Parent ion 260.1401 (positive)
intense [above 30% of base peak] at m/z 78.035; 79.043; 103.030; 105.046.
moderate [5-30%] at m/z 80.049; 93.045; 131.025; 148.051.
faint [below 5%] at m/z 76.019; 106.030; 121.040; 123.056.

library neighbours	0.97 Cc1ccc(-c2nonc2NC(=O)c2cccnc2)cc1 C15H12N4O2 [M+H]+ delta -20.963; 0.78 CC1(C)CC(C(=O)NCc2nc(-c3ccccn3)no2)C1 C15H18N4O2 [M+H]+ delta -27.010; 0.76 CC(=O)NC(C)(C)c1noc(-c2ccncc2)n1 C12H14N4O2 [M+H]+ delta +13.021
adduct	[M+H]+
neutral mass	259.1321
formula	C14H17N3O2
fragments	148.051 C7H6N3O+; 105.046 C6H5N2+; 103.030 C6H3N2+; 79.043 C5H5N+; 78.035 C5H4N+
rdbe	8
groups	pyridine
smiles	CC1(C)CC(c2noc(-c3cccnc3)n2)CCO1
instrument	Bruker timsTOF Pro 2
collision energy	60 eV
ccs	173.3
